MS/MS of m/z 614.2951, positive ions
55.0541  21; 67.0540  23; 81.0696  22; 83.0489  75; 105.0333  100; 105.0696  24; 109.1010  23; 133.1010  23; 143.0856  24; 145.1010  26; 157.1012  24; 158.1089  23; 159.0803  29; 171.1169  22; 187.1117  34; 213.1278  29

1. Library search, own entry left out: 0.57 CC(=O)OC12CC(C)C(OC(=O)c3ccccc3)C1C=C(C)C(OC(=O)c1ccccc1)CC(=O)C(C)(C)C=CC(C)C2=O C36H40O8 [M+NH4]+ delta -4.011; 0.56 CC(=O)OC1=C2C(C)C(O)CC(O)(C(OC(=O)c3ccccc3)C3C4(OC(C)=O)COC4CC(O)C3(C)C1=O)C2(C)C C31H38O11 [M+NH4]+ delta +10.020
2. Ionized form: [M+NH4]+
3. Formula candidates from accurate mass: C24H37ClF4N8O3 (-0.1 ppm), C33H40O10 (-1.5 ppm), C28H37N8O5P (-2.0 ppm), C21H43F2N4O11P (-3.6 ppm), C27H46FO9PS (+4.8 ppm); 277 CHNOPSFCl formulas within 5 ppm
4. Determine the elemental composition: C33H40O10
5. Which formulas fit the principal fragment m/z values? 159.0803 C11H11O+, 133.1010 C10H13+, 105.0696 C8H9+, 105.0333 C7H5O+, 83.0489 C5H7O+
6. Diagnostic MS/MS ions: 105.0333 = benzoyl
7. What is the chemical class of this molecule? Diterpenoids
8. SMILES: CC(=O)OC1C(C)=CC(=O)C(OC(C)=O)C(C)(C)C=CC(C)C(=O)C2(OC(C)=O)CC(C)C(OC(=O)c3ccccc3)C12
9. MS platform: Orbitrap ID-X
10. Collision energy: NCE 60
